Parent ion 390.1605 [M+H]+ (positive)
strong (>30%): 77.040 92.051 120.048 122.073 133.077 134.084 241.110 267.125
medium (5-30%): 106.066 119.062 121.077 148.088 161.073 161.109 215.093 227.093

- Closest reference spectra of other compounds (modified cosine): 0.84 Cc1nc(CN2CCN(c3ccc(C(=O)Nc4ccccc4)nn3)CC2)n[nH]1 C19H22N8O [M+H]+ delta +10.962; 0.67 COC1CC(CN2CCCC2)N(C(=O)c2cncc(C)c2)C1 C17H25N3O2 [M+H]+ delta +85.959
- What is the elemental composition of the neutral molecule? C18H23N5O3S
- Assign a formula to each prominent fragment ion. 267.125 C15H15N4O+, 241.110 C13H13N4O+, 134.084 C8H10N2+, 133.077 C8H9N2+, 122.073 C6H8N3+, 120.048 C4H10NOS+, 92.051 C6H6N+, 77.040 C6H5+
- Any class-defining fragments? 77.040 = phenyl
- Which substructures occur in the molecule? amide; sulfone; tertiary amine; benzene ring; piperazine
- Proposed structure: CS(=O)(=O)CCN1CCN(c2ccc(C(=O)Nc3ccccc3)nn2)CC1
- MS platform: Bruker timsTOF Pro 2
- CE: 60 eV
- CCS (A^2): 193.0
